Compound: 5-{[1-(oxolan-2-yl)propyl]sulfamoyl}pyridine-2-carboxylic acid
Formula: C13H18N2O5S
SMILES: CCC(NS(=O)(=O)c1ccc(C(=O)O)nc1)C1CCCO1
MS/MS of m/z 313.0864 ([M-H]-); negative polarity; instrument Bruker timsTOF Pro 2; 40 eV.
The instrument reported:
{63.9627, 3.3} [O2S-],{64.9710, 2.7} [HO2S-],{78.0356, 20.0} [C5H4N-],{93.0462, 15.4},{94.0302, 4.2} [C5H4NO-],{141.9974, 100.0} [C5H4NO2S-],{157.0082, 17.7} [C5H5N2O2S-],{192.0701, 2.1} [C7H14NO3S-],{269.0976, 21.3} [C12H17N2O3S-]
Ion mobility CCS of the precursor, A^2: 167.4
